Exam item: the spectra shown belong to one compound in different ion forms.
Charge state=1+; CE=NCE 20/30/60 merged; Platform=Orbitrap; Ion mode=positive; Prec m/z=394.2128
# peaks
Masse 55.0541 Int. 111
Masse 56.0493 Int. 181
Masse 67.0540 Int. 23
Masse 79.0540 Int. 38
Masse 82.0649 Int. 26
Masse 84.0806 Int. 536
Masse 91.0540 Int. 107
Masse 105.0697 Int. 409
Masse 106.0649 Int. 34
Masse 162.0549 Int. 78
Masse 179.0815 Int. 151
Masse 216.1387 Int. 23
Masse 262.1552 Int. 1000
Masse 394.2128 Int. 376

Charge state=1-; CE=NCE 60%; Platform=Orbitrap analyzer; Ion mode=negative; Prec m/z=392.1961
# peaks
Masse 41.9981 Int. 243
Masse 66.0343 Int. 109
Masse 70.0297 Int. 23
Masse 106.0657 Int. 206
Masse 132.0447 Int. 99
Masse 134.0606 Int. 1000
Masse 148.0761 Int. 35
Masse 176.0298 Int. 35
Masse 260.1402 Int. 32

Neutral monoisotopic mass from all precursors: 393.2055 from 394.2128 as [M+H]+; 393.2034 from 392.1961 as [M-H]-.
1. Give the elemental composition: C23H27N3O3
2. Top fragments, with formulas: from the [M+H]+ precursor, 262.1552 C14H20N3O2+; 179.0815 C9H11N2O2+; 105.0697 C8H9+; 84.0806 C5H10N+; 56.0493 C3H6N+
3. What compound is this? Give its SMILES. O=C(NC1CCN(C(=O)CCc2ccccc2)CC1)c1cc(C2CC2)[nH]c(=O)c1
